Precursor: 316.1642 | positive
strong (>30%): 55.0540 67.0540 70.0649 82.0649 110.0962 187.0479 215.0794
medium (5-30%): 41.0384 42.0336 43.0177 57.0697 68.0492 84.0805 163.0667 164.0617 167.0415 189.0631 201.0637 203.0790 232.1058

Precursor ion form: [M+H]+
What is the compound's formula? C15H20F3N3O
What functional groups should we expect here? tertiary amine, pyridine, pyrrolidine, trifluoromethyl
Structure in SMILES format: FC(F)(F)c1cccnc1NC1CCN(C2CCOCC2)C1
Which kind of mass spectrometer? Orbitrap ID-X
CE: 60% (normalized)
